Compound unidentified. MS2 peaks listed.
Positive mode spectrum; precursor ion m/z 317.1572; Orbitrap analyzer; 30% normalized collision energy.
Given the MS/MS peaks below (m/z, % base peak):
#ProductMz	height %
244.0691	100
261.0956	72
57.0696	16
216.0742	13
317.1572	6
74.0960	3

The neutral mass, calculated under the [M+H]+ assumption, is 317.1572 - 1.0073 = 316.1499 Da.
Only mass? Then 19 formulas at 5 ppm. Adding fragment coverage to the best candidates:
C17H18F2N4 -0.1 ppm, 100%
C12H24N6S2 -1.5 ppm, 100%
C12H16N10O -2.9 ppm, 100%
C14H19F3N4O -3.7 ppm, 100%
The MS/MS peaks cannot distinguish C14H19F3N4O from C17H18F2N4. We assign C14H19F3N4O (-3.7 ppm error, RDBE 6).
Proposed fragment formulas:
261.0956 C10H12F3N4O+, loss of butene (C4H8)
244.0691 C10H9F3N3O+, loss of C4H11N
216.0742 C9H9F3N3+, loss of C5H11NO
57.0696 C4H9+, loss of C10H11F3N4O; butyl cation
For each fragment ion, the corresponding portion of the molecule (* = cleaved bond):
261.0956 *NC(=O)C1CCN(c2nccc(C(F)(F)F)n2)C1
244.0691 *C(=O)C1CCN(c2nccc(C(F)(F)F)n2)C1
216.0742 *C1CCN(c2nccc(C(F)(F)F)n2)C1
57.0696 *C(C)(C)C
In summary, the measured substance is CC(C)(C)NC(=O)C1CCN(c2nccc(C(F)(F)F)n2)C1, of composition C14H19F3N4O.
